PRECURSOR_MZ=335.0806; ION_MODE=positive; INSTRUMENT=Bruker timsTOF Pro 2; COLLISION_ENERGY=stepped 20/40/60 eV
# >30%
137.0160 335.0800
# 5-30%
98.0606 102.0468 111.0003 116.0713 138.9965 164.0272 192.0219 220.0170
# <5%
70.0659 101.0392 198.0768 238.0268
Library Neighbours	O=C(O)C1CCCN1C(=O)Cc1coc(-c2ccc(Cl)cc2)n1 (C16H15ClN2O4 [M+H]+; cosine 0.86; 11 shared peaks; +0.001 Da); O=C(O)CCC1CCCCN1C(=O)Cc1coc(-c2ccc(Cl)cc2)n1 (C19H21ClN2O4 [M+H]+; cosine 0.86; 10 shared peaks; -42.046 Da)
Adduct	[M+H]+
Formula	C16H15ClN2O4
Smiles	O=C(O)C1CCN(C(=O)Cc2coc(-c3ccc(Cl)cc3)n2)C1
Name	1-{2-[2-(4-chlorophenyl)-1,3-oxazol-4-yl]acetyl}pyrrolidine-3-carboxylic acid
